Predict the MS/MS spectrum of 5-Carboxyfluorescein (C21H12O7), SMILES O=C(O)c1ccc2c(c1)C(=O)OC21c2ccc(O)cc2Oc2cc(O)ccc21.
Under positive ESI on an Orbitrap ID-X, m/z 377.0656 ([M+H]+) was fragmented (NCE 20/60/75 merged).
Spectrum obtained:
ABUNDANT (above 30% of base peak):
377.066
LESS ABUNDANT (5-30%):
202.078 203.086 215.086 229.050 231.081 258.068 259.076 271.076 286.063 287.071 289.087 315.066 331.061 333.076
LOW ABUNDANCE (below 5%):
65.039
